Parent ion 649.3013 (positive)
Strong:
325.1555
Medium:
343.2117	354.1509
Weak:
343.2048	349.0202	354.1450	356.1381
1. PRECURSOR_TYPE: [2M+H]+
2. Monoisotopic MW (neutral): 324.1474
3. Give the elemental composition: C19H20N2O3
4. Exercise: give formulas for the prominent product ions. 325.1555 C19H21N2O3+
5. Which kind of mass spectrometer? Bruker timsTOF Pro 2
6. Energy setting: 20 eV
7. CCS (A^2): 260.7
